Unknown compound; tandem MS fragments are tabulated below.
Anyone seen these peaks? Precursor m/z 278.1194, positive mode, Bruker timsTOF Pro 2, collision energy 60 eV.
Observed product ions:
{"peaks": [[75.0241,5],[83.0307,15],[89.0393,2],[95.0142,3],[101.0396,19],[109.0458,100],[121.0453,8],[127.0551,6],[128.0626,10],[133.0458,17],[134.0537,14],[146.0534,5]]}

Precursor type [M+H]+; M(neutral) = 278.1194 - 1.0073 = 277.1121 Da.
formula_candidates=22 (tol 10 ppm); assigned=C15H16FNO3; error=+2.5 ppm; rdbe=8
Observed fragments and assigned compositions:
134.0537 C9H7F+, loss of C6H10NO3
133.0458 C9H6F+, loss of C6H11NO3
128.0626 C10H8+, loss of C5H9FNO3
121.0453 C8H6F+, loss of C7H11NO3
109.0458 C7H6F+, loss of C8H11NO3; fluorobenzyl
Fragment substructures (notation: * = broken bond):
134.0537 *C1(c2ccccc2F)CC1
133.0458 *C1(c2ccccc2F)CC1
128.0626 *CC1(c2ccccc2*)CC1
Best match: 1-({[1-(2-fluorophenyl)cyclopropyl]methyl}carbamoyl)cyclopropane-1-carboxylic acid (C15H16FNO3), SMILES O=C(O)C1(C(=O)NCC2(c3ccccc3F)CC2)CC1
